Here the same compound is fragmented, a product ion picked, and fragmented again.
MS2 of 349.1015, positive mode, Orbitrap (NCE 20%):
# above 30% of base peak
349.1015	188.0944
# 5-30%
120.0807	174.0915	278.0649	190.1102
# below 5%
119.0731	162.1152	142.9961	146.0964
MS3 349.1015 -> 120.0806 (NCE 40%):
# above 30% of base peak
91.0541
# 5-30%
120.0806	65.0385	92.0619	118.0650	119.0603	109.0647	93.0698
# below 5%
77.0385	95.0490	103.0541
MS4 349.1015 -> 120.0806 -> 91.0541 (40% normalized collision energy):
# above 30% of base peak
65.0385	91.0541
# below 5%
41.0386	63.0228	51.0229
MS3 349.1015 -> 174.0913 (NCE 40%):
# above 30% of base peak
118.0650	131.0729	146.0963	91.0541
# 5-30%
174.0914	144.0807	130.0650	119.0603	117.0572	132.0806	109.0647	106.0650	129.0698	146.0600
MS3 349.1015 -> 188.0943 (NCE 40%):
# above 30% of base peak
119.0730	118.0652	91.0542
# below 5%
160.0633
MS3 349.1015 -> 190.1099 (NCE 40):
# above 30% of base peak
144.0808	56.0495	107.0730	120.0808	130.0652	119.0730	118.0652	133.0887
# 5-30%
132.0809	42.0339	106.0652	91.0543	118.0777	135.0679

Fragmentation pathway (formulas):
C17H18FN2O3S+ -(C9H8FNO3S)-> C8H10N+ -(CH3N)-> C7H7+
C17H18FN2O3S+ -(C6H6FNO2S)-> C11H12NO+
C17H18FN2O3S+ -(C6H6FO2S)-> C11H12N2O+
C17H18FN2O3S+ -(C6H4FO2S)-> C11H14N2O+
Adduct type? [M+H]+
What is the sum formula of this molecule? C17H17FN2O3S
Any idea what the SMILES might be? Cc1ccc(N2CCC(NS(=O)(=O)c3cccc(F)c3)C2=O)cc1
Which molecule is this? 3-FLUORO-N-[1-(4-METHYLPHENYL)-2-OXOPYRROLIDIN-3-YL]BENZENE-1-SULFONAMIDE
